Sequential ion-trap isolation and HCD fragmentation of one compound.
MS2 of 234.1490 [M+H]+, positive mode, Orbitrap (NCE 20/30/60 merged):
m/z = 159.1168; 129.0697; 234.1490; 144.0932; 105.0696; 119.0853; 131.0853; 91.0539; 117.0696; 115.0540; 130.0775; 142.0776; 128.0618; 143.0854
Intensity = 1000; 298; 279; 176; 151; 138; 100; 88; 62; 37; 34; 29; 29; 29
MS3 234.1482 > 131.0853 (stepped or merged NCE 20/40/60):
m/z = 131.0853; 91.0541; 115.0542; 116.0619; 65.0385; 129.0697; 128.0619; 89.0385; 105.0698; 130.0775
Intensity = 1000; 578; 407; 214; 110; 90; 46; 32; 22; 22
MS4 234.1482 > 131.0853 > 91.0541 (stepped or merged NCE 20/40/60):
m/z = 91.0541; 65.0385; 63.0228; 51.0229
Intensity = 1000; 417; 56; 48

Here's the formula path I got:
C14H20NO2+ -(C4H9NO2)-> C10H11+ -(C3H4)-> C7H7+
Q: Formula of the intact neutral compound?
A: C14H19NO2
Q: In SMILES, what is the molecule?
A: C1CCC(c2cccc(C)c2C)N1CC(=O)O
